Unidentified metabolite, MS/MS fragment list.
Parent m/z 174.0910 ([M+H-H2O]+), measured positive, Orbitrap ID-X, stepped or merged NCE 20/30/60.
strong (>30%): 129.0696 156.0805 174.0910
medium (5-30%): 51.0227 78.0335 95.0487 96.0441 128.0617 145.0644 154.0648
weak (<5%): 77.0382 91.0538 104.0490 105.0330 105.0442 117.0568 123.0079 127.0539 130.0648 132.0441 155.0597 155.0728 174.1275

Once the [M+H-H2O]+ adduct is accounted for, M = 174.0910 + 17.0033 = 191.0943 Da.
Exam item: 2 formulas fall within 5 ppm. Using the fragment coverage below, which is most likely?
C11H13NO2 -1.8 ppm, 92%
Record: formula C11H13NO2; mass accuracy -1.8 ppm; RDBE 6; chosen by fragment support.
So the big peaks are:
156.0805 C11H10N+, loss of water (H2O)
129.0696 C10H9+, loss of CH3NO
128.0617 C10H8+, loss of CH4NO
95.0487 C6H7O+, loss of C5H5N
51.0227 C4H3+, loss of C7H9NO
The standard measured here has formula C11H13NO2 and structure O=C(O)c1ccccc1N1CCCC1.
